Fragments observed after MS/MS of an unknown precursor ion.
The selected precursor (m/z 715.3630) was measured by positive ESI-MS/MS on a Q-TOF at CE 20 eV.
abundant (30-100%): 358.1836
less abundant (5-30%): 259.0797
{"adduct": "[2M+H]+", "formula": "C21H27NO2S", "smiles": "Cc1ccc(C(NC2CCCCC2)c2cccc(S(C)(=O)=O)c2)cc1"}
